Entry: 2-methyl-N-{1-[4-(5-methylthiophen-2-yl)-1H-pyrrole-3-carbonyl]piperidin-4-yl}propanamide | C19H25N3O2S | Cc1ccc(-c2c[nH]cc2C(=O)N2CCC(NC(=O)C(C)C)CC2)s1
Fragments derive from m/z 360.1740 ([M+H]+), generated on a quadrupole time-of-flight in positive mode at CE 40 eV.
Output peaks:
s, > 30 % at m/z 190.0326.
m, 5–30 % at m/z 84.0814; 162.0377; 171.1497.
w, ≤ 5 % at m/z 101.1079; 118.0656; 135.0266.
CCS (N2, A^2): 190.9
